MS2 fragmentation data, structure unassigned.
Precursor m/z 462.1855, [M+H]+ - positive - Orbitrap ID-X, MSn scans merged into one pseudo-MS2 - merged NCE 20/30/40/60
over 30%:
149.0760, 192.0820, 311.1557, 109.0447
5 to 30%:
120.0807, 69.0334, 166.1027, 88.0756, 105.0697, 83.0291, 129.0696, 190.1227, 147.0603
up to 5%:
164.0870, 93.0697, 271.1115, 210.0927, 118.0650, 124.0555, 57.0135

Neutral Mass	461.1785
Precursor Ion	C23H29FN3O4S+
Fragments	311.1557 C19H20FN2O+, 192.0820 C11H11FNO+, 166.1027 C10H13FN+, 149.0760 C10H10F+, 120.0807 C8H10N+, 109.0447 C7H6F+, 88.0756 C4H10NO+, 69.0334 C4H5O+
Formula	C23H28FN3O4S
Smiles	c1ccc(CS(=O)(=O)N2CCOCC2)c(CNC(=O)N2CCCC2c2ccc(F)cc2)c1
